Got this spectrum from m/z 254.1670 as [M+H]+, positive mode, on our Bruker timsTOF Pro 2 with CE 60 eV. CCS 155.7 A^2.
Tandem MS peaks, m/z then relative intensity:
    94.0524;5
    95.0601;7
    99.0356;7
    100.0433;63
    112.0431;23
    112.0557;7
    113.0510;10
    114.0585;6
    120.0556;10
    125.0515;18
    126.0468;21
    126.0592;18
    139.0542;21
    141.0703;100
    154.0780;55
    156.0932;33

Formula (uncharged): C13H20FN3O. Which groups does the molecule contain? pyrimidine, aryl fluoride. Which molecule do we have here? 6-ethyl-5-fluoro-N-methyl-N-[(oxan-2-yl)methyl]pyrimidin-4-amine. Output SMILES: CCc1ncnc(N(C)CC2CCCCO2)c1F.
